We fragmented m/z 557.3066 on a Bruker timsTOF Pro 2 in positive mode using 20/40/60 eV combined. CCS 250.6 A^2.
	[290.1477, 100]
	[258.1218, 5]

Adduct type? [2M+Na]+
Deduce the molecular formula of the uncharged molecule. C13H21N3O3
Connectivity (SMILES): COC1(CNC(=O)c2noc(C)n2)CCCCCC1
